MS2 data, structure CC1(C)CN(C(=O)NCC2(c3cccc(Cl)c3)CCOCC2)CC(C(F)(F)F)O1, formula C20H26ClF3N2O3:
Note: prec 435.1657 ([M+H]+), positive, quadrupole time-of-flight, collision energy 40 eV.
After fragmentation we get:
125.016 / 14
138.017 / 7 = C4H3F3NO+
139.032 / 3
154.048 / 8 = C5H7F3NO+
156.027 / 71 = C4H5F3NO2+
156.094 / 4
163.031 / 22 = C5H5F2N2O2+
165.047 / 8 = C5H7F2N2O2+
168.063 / 6 = C6H9F3NO+
179.063 / 3 = C6H9F2N2O2+
182.079 / 9 = C7H11F3NO+
184.095 / 100 = C7H13F3NO+
191.063 / 13
210.074 / 29 = C8H11F3NO2+
227.101 / 5
239.101 / 2
252.079 / 3 = C13H15ClNO2+
